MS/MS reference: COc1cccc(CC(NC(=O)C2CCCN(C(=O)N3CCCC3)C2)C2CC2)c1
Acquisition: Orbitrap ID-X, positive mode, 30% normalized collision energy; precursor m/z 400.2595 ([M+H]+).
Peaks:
98.0599,7
121.0646,46
128.0706,5
155.0813,20
175.1117,41
180.1131,23
201.0910,9
209.1284,100
